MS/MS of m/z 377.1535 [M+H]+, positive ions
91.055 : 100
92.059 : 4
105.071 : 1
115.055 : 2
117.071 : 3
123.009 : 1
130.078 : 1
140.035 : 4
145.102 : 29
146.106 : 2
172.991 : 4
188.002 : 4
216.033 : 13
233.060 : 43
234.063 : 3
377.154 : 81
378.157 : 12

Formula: C19H24N2O4S
Fragments: 233.060 C16H9O2+, 216.033 C8H10NO4S+, 172.991 C6H5O4S+, 145.102 C11H13+, 91.055 C7H7+
Smiles: C(=O)(NCC1(c2ccccc2)CCC1)c1cc(S(=O)(=O)N(C)C)c(C)o1
Instrument: Bruker timsTOF Pro 2
Collision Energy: stepped 20/40/60 eV
Ccs: 192.2
